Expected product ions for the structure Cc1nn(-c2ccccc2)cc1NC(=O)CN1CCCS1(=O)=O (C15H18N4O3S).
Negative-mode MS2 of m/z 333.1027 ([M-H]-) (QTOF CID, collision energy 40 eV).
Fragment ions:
ProductMz int       Annotation
=============================
120.0100  75
198.0585  19
241.1071  100       C13H13N4O-
269.1391  97        C15H17N4O-
285.0940  3
